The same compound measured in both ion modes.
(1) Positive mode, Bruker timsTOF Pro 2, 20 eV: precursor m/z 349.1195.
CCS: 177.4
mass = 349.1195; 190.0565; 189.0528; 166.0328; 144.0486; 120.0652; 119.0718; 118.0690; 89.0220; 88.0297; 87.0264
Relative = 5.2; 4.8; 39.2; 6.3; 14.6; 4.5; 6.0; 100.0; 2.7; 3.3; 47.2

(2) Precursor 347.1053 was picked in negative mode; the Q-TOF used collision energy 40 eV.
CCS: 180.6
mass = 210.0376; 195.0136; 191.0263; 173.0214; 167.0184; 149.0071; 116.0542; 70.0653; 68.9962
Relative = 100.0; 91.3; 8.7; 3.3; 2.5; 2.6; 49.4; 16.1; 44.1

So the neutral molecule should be 348.1122 from 349.1195 as [M+H]+, 348.1126 from 347.1053 as [M-H]-.
Give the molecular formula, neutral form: C15H19F3N2O2S. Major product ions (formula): from the [M-H]- precursor, 210.0376 C10H6F2NO2-, 195.0136 C9H3F2NO2-, 116.0542 C5H10NS-, 70.0653 C4H8N-, 68.9962 CF3-. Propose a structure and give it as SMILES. COc1ccc(C(NC(=O)N(C)C2CCSC2)C(F)(F)F)cc1.
